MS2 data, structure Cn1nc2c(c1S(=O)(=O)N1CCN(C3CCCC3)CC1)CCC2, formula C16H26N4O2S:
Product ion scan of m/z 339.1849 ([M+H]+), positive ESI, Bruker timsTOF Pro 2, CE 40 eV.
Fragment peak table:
(83.061,6) [C4H7N2+]
(85.077,17) [C4H9N2+]
(98.097,55) [C6H12N+]
(110.097,12) [C7H12N+]
(112.113,29) [C7H14N+]
(123.093,100) [C7H11N2+]
(125.108,9) [C7H13N2+]
(149.039,22)
(153.139,4) [C9H17N2+]
(154.147,5) [C9H18N2+]
(271.123,7) [C11H19N4O2S+]
(339.185,12) [C16H27N4O2S+]
